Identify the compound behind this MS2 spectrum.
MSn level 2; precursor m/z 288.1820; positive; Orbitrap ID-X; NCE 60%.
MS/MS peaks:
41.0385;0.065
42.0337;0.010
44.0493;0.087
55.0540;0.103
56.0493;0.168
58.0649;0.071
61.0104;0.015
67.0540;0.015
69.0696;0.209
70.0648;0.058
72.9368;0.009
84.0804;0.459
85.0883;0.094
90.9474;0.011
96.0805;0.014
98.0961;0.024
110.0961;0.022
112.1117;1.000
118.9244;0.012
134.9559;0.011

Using [M+H]+, the arithmetic 288.1820 - 1.0073 gives 287.1747 Da for M.
Taking C15H21N5O from the 5 candidates at 5 ppm (+0.4 ppm error, RDBE 8).
Assign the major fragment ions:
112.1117 C7H14N+, loss of C8H8N4O
84.0804 C5H10N+, loss of C10H12N4O; tetrahydropyridinium (piperidine type)
69.0696 C5H9+, loss of C10H13N5O
56.0493 C3H6N+, loss of C12H16N4O
55.0540 C4H7+, loss of C11H15N5O
Give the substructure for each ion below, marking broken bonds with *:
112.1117 *CCN1CCCCC1
84.0804 *N1CCCCC1
69.0696 *CCCCC*
Hence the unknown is OCc1cccc(-c2cn(CCN3CCCCC3)nn2)n1, corresponding to C15H21N5O.
